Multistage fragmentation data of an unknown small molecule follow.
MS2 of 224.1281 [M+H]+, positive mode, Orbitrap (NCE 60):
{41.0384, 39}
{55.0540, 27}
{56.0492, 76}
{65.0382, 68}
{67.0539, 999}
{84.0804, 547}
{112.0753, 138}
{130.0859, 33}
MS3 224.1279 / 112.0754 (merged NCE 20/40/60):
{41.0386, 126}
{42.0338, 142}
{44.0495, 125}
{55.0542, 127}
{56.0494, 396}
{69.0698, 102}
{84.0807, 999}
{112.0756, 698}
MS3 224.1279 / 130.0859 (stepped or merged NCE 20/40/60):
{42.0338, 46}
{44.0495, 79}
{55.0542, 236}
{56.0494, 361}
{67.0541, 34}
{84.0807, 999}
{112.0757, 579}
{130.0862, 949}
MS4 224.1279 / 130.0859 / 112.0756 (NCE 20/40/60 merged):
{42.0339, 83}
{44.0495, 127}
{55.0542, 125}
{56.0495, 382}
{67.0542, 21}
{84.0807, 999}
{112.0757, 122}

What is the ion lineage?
C12H18NO3+, minus C6H8O2 gives C6H10NO+
C12H18NO3+, minus C6H6O gives C6H12NO2+, minus H2O gives C6H10NO+
FORMULA: C12H17NO3
SMILES: O=C(O)C1CCCN(C(=O)C2CC=CC2)C1
